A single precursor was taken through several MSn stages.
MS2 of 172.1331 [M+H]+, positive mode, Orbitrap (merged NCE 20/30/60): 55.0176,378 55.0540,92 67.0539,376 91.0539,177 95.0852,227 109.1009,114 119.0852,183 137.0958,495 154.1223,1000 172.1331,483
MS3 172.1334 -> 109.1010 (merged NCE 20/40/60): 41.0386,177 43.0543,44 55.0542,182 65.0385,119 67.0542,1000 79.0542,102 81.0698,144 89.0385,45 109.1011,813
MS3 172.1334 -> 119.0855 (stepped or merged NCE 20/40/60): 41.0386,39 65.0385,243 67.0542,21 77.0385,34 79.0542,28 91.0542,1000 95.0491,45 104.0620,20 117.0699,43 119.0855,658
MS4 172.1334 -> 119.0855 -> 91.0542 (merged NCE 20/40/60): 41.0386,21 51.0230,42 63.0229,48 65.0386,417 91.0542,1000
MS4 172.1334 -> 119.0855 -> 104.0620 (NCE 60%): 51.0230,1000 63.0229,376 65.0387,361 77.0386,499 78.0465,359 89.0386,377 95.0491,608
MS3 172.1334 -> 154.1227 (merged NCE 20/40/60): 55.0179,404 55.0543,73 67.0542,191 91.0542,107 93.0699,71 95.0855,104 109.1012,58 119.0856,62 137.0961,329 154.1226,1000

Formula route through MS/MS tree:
C9H18NO2+ -(CH5NO2)-> C8H13+
C9H18NO2+ -(H7NO2)-> C9H11+ -(C2H4)-> C7H7+
C9H18NO2+ -(H7NO2)-> C9H11+ -(CH3)-> C8H8+
C9H18NO2+ -(H2O)-> C9H16NO+
Formula: C9H17NO2
Class: Organic acids and derivatives > Carboxylic acids and derivatives > Amino acids, peptides, and analogues
Name: gabapentin
Smiles: NCC1(CC(=O)O)CCCCC1
